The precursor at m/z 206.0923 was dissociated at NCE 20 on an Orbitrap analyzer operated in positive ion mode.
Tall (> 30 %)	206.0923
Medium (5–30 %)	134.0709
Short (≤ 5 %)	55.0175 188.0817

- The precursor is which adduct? [M+H]+
- What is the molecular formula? C10H11N3O2
- Which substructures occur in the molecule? carboxylic acid; pyridine; pyrazole
- Canonical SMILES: Cc1cnc2nn(CCC(=O)O)cc2c1
